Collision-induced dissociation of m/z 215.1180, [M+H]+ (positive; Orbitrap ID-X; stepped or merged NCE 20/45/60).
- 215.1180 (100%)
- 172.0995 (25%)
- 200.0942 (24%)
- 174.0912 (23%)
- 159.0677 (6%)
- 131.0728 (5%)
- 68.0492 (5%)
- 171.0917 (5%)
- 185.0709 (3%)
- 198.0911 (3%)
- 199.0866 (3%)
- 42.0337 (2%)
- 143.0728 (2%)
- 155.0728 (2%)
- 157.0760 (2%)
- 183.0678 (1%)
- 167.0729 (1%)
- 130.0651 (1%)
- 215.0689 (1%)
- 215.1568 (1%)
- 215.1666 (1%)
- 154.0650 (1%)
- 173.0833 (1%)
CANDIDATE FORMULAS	C13H14N2O (+0.5 ppm), C5H16ClFN6 (-0.8 ppm), C10H15FN2O2 (-4.8 ppm)
FORMULA	C13H14N2O
CLASS	Alkaloids and derivatives > Harmala alkaloids
NP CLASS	Alkaloids > Tryptophan alkaloids
NAME	harmaline
SMILES	COc1ccc2c3c([nH]c2c1)C(C)=NCC3
MAIN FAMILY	Nitrariaceae
